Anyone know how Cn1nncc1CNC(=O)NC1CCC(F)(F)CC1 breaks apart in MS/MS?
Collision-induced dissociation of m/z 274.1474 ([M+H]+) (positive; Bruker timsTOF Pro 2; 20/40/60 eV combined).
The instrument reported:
84.0562(0.039)
97.0402(0.038)
97.0640(0.071)
139.0619(1.000)
274.1485(0.827)
CCS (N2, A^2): 169.8
